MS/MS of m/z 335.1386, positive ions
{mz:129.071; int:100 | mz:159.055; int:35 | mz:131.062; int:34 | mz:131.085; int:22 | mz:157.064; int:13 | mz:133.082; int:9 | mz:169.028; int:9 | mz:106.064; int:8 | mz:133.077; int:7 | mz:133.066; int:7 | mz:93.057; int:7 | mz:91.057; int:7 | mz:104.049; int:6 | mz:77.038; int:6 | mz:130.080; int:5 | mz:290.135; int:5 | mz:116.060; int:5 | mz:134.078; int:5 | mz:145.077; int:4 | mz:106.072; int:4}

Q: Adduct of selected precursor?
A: [M+H]+
Q: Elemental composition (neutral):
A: C20H18N2O3
Q: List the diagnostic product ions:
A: 77.038 = phenyl
Q: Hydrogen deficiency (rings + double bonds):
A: 13
Q: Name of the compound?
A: 2-({[4-(cyanomethyl)phenyl]carbamoyl}methyl)-2,3-dihydro-1H-indene-2-carboxylic acid
Q: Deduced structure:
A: N#CCc1ccc(NC(=O)CC2(C(=O)O)Cc3ccccc3C2)cc1
Q: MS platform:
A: Bruker timsTOF Pro 2
Q: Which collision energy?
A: 40 eV
Q: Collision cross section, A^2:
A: 176.1
